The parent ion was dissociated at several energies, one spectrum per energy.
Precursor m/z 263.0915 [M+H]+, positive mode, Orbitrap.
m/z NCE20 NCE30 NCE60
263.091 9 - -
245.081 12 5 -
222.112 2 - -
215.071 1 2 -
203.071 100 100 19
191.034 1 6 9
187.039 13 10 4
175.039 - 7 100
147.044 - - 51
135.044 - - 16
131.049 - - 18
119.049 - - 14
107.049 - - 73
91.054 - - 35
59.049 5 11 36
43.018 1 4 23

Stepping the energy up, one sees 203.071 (C12H11O3+) lose its lead to 175.039 (C10H7O3+).
fragments	245.081 C14H13O4+, 203.071 C12H11O3+, 187.039 C11H7O3+, 175.039 C10H7O3+, 147.044 C9H7O2+, 135.044 C8H7O2+, 131.049 C9H7O+, 119.049 C8H7O+
formula	C14H14O5
smiles	CC1(C)Oc2ccc3ccc(=O)oc3c2C(O)C1O
name	Khellactone
reported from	Peucedanum japonicum, Ammi visnaga, Seseli osseum, among others
